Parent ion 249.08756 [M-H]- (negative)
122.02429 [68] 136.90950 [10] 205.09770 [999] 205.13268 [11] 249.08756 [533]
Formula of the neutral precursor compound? C12H14N2O4. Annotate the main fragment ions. 205.09770 C11H13N2O2-; 122.02429 C6H4NO2-. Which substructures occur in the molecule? carboxylic acid, amide, pyridine. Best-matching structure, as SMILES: O=C(NCC1CCCO1)c1ccnc(C(=O)O)c1. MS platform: Orbitrap ID-X. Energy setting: NCE 20%.
